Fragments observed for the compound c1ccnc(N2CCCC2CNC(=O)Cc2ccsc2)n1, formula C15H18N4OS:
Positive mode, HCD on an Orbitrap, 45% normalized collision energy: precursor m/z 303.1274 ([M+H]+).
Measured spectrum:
67.0539/4[C5H7+]  84.0804/7[C5H10N+]  97.0103/10[C5H5S+]  108.0553/100[C5H6N3+]  125.0053/5[C6H5OS+]  126.0369/5[C6H8NS+]  134.0710/6[C7H8N3+]  151.0865/32  154.0320/2[C7H8NOS+]  162.1025/91[C9H12N3+]  179.1292/4[C9H15N4+]  219.0934/2  303.1284/6
